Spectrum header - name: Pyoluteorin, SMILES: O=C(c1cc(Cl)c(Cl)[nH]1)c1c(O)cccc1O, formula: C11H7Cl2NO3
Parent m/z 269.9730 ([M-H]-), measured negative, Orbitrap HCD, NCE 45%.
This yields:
major (30-100%): m/z 109.029, 133.956, 135.008
moderate (5-30%): m/z 91.018, 233.995
minor (0-5%): m/z 65.039, 225.982
